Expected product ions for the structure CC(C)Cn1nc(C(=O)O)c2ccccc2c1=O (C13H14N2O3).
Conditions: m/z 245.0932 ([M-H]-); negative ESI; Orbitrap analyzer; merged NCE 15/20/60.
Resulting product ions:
102.0345; 1000 | 146.0243; 56 | 201.1029; 596
